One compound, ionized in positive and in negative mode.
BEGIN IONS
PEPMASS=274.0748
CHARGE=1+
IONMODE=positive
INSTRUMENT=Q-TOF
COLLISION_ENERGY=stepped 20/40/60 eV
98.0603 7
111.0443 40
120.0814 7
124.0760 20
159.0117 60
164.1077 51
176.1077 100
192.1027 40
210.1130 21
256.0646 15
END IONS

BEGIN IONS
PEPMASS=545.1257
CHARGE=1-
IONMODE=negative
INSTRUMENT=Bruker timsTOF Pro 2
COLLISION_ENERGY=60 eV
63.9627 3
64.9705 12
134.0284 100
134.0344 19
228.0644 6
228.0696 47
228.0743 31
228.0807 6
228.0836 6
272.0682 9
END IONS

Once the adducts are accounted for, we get 273.0675 from 274.0748 as [M+H]+, 273.0665 from 545.1257 as [2M-H]-.
Question: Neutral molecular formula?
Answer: C11H15NO5S
Question: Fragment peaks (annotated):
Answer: from the [M+H]+ precursor, 256.0646 C11H14NO4S+, 159.0117 C6H7O3S+, 98.0603 C5H8NO+
Question: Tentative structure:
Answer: Cc1cc(S(=O)(=O)N2CCC(C(=O)O)C2)c(C)o1
